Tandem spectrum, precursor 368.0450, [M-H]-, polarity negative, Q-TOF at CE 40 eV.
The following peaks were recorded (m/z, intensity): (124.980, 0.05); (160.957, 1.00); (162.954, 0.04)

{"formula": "C15H16Cl2F3NO2", "smiles": "C(F)(F)(F)C1CCCC(NC(=O)COc2cc(Cl)ccc2Cl)C1", "name": "2-(2,5-dichlorophenoxy)-N-[3-(trifluoromethyl)cyclohexyl]acetamide"}
